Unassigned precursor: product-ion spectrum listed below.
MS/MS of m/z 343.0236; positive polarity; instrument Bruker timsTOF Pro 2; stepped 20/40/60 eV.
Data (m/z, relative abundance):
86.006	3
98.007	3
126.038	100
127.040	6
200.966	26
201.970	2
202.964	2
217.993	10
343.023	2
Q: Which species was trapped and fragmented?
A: [M+H]+
Q: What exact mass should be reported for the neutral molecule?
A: 342.0150
Q: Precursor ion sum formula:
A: C12H16BrN4OS+
Q: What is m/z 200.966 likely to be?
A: C6H6BrN2O+
Q: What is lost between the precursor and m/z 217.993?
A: C6H7NS
Q: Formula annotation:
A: C12H15BrN4OS
Q: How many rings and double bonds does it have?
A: 7
Q: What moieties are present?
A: amide, pyrazole, thiazole, aryl bromide
Q: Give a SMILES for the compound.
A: s1ccnc1C(C)(C)NC(=O)c1[nH]nc(CC)c1Br
